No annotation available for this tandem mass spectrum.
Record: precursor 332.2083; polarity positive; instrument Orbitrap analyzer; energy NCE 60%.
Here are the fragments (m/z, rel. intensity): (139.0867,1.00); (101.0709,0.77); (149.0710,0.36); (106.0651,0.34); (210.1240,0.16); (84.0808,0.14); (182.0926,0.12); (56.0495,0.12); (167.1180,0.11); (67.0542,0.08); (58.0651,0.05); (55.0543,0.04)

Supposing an [M+H]+ ion, M works out to 332.2083 - 1.0073 = 331.2010 Da.
Entry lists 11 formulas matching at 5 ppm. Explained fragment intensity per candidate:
C17H25N5O2 +0.6 ppm, 100%
C14H26FN5O3 -2.9 ppm, 89%
C12H26ClN9 +3.2 ppm, 43%
C15H30N3O3P -4.4 ppm, 89%
C16H30ClN3O2 -4.9 ppm, 70%
The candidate C17H25N5O2 wins on explained fragment intensity; error +0.6 ppm, RDBE 8.
How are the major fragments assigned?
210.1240 C10H16N3O2+, loss of C7H10N2
149.0710 C8H9N2O+, loss of C9H17N3O
139.0867 C7H11N2O+, loss of C10H15N3O
106.0651 C7H8N+, loss of C10H18N4O2
101.0709 C4H9N2O+, loss of C13H17N3O
Annotated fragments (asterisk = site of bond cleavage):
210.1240 *C(=O)N1CCC(N2CCCNC2=O)CC1
149.0710 *C(=O)NCc1cccnc1C
106.0651 *Cc1cccnc1C
101.0709 *N1CCCNC1=O
Taken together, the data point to c1ccc(CNC(=O)N2CCC(N3CCCNC3=O)CC2)c(C)n1 (C17H25N5O2).
A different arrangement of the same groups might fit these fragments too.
